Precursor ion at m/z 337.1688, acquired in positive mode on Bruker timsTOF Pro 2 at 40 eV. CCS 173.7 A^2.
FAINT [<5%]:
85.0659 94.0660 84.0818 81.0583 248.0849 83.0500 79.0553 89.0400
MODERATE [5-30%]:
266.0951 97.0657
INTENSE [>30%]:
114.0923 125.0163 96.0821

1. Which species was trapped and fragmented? [M+H]+
2. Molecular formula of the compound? C18H25ClN2O2
3. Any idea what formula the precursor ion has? C18H26ClN2O2+
4. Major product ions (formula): 125.0163 C7H6Cl+; 114.0923 C6H12NO+; 96.0821 C6H10N+
5. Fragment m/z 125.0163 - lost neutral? C11H20N2O2
6. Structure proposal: O=C(Cc1ccc(Cl)cc1)N1CCC(CO)(NCC2CC2)CC1
